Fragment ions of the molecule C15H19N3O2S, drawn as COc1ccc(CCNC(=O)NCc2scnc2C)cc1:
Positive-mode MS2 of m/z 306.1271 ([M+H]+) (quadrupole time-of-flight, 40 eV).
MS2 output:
HIGH (30-100%) at m/z 155.0280.
MID (5-30%) at m/z 100.0222 / 112.0223 / 113.0298 / 135.0810.
LOW (0-5%) at m/z 86.0074 / 102.0376 / 105.0708.
CCS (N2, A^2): 161.6
